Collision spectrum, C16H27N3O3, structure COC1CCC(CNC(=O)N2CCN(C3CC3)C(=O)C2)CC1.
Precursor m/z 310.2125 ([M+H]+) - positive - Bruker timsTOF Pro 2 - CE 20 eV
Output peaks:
mass | 84.082 | 95.086 | 113.108 | 138.092 | 139.087 | 141.103 | 168.114 | 184.109 | 196.109 | 250.192 | 278.187 | 310.213
Intensity | 4 | 3 | 100 | 3 | 14 | 64 | 3 | 10 | 12 | 9 | 100 | 18
annotation | C5H10N+ | C7H11+ | C6H13N2+ | C8H12NO+ | C7H11N2O+ | C7H13N2O+ | C8H14N3O+ | C8H14N3O2+ | C9H14N3O2+ | C14H24N3O+ | C15H24N3O2+ | C16H28N3O3+
CCS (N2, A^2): 167.4
